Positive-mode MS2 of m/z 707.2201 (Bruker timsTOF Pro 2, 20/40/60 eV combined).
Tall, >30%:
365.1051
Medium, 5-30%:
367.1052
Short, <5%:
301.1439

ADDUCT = [2M+Na]+
FORMULA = C17H18N4O2S
